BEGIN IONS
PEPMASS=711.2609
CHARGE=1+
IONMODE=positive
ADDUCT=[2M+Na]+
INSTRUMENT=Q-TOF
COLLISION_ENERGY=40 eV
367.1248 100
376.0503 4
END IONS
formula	C16H19F3N2O3
